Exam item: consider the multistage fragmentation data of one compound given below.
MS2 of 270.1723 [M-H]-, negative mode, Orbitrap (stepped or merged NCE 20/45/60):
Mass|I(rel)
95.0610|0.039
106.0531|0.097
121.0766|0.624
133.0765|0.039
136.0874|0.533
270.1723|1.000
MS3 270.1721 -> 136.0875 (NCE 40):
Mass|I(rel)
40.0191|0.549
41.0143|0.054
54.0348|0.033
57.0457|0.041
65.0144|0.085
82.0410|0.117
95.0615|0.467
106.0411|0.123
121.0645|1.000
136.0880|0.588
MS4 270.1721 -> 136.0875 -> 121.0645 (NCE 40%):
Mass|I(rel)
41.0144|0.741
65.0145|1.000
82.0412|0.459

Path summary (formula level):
C15H20N5- -(C8H10N2)-> C7H10N3- -(CH3)-> C6H7N3-
FORMULA: C15H21N5
SMILES: c1c[nH]c(C2CCN(c3cc(CC)nc(C)n3)CC2)n1
